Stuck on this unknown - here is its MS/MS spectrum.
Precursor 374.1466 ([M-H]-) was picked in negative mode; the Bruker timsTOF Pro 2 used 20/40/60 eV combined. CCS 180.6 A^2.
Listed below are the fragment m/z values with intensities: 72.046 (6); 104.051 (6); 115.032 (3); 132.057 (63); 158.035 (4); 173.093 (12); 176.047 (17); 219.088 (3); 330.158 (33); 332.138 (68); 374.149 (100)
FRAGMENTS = 332.138 C15H18N5O4-, 330.158 C16H20N5O3-, 219.088 C10H11N4O2-, 173.093 C7H13N2O3-, 158.035 C8H4N3O-, 132.057 C7H6N3-, 104.051 C7H6N-, 72.046 C3H6NO-
FORMULA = C17H21N5O5
RDBE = 10
SMILES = CC(=O)N(CC(=O)O)CC1CN(C(=O)c2cnn3ccc(C)nc23)CCO1
